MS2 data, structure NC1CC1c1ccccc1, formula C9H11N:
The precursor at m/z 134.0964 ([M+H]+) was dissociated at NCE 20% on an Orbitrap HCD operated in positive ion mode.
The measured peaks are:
# s [over 30%]
117.0695 [C9H9+]
# m [5 to 30%]
115.0539
# w [up to 5%]
91.0539 [C7H7+]
